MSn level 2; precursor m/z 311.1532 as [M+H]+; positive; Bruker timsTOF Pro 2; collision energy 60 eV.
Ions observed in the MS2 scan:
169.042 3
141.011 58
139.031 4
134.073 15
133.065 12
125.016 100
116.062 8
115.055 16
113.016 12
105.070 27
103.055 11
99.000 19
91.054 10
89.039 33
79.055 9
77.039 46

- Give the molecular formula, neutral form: C16H23ClN2O2
- Report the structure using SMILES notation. CCOc1cccc(Cl)c1CN1CCCN(C(C)=O)CC1
